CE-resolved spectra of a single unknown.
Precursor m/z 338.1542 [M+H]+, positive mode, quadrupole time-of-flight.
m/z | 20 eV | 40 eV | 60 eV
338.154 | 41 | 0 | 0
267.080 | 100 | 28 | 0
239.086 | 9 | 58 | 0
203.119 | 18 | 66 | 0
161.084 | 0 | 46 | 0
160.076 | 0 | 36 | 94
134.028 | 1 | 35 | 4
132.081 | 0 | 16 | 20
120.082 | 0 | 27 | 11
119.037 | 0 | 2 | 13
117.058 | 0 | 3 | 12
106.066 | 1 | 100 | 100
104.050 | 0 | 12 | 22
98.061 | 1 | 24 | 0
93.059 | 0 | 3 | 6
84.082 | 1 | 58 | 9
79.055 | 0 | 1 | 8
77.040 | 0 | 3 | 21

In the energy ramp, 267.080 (C12H15N2O3S+) starts as the base peak and 106.066 (C7H8N+) ends as it.
Question: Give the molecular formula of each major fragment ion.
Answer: 267.080 C12H15N2O3S+, 239.086 C11H15N2O2S+, 203.119 C12H15N2O+, 161.084 C10H11NO+, 160.076 C10H10NO+, 134.028 C4H8NO2S+, 132.081 C9H10N+, 120.082 C8H10N+
Question: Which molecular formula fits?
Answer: C16H23N3O3S
Question: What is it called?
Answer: N-ethyl-N-(2-oxo-1-phenylpyrrolidin-3-yl)pyrrolidine-1-sulfonamide
Question: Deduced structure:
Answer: CCN(C1CCN(c2ccccc2)C1=O)S(=O)(=O)N1CCCC1
